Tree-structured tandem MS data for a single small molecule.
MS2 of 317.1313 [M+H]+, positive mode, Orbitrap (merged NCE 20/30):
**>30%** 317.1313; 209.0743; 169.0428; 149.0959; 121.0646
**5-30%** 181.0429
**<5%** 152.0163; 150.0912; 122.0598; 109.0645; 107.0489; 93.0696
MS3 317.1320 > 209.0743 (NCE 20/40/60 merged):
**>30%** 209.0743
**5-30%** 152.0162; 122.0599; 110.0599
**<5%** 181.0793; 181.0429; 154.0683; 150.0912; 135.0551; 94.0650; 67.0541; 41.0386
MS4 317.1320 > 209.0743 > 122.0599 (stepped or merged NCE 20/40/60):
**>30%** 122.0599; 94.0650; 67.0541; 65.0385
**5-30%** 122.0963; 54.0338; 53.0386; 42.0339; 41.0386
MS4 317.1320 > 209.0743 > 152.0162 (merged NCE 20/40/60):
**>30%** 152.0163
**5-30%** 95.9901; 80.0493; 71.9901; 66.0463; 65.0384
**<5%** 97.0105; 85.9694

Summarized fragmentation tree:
C17H21N2O2S+ -(C7H8O)-> C10H13N2OS+ -(C3H7N)-> C7H6NOS+
Formula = C17H20N2O2S
Smiles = Cc1ccc(OCCCSc2nc(=O)c3c([nH]2)CCC3)cc1
